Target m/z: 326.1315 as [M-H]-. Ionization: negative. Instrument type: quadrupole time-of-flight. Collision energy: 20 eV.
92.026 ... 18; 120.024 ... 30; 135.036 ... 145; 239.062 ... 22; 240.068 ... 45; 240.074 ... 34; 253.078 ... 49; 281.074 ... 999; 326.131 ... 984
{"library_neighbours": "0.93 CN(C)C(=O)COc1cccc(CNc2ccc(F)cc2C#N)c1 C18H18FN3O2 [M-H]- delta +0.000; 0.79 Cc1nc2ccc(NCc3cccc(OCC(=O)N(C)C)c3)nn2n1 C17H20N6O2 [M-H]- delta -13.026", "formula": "C18H18FN3O2", "precursor_ion": "C18H17FN3O2-", "fragments": "281.074 C16H10FN2O2-; 253.078 C15H10FN2O-; 135.036 C7H4FN2-", "smiles": "CN(C)C(=O)COc1cccc(CNc2cccc(F)c2C#N)c1"}
